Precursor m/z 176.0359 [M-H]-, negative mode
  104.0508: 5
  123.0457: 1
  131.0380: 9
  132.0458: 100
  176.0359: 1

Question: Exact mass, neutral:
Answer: 177.0426
Question: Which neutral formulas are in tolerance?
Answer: C6H8FNO4 (-3.2 ppm), C9H7NO3 (+3.3 ppm), C7H9F2NS (+4.5 ppm)
Question: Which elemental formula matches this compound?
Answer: C9H7NO3
Question: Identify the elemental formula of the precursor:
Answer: C9H6NO3-
Question: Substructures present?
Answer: carboxylic acid; phenol; benzene ring; indole
Question: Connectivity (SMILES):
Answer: O=C(O)c1c[nH]c2cc(O)ccc12
Question: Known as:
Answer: 6-Hydroxy-1H-indole-3-carboxylic acid
Question: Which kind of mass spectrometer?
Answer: Orbitrap ID-X
Question: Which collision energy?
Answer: NCE 30
